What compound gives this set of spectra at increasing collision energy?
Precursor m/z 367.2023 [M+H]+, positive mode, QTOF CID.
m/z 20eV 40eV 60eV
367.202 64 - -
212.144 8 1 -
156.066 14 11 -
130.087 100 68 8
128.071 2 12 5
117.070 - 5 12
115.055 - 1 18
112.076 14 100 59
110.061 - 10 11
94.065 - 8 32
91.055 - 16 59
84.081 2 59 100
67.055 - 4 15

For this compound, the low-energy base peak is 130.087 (C6H12NO2+) and the high-energy base peak is 84.081 (C5H10N+).
fragments: 156.066 C7H10NO3+; 130.087 C6H12NO2+; 128.071 C6H10NO2+; 117.070 C9H9+; 115.055 C9H7+; 112.076 C6H10NO+; 110.061 C6H8NO+; 94.065 C6H8N+
formula: C22H26N2O3
smiles: O=C(O)C1CCN(C(=O)NCCC(c2ccccc2)c2ccccc2)CC1
name: 1-[(3,3-diphenylpropyl)carbamoyl]piperidine-4-carboxylic acid
